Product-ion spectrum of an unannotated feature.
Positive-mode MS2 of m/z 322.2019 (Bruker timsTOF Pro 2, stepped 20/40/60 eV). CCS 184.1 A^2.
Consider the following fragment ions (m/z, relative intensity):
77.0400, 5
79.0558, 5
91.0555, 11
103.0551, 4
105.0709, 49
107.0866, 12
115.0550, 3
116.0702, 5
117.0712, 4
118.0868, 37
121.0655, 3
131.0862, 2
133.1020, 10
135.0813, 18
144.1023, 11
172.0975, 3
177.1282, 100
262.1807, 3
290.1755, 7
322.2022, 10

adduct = [M+H]+
fragments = 177.1282 C12H17O+; 144.1023 C7H14NO2+; 135.0813 C9H11O+; 133.1020 C10H13+; 118.0868 C5H12NO2+; 107.0866 C8H11+; 105.0709 C8H9+; 91.0555 C7H7+
diagnostic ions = 91.0555 = benzyl/tropylium; 77.0400 = phenyl
formula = C18H27NO4
groups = ester; amide; methoxy; benzene ring
smiles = COC(=O)C(C)N(C)C(=O)C(C)Oc1ccc(C(C)C)c(C)c1
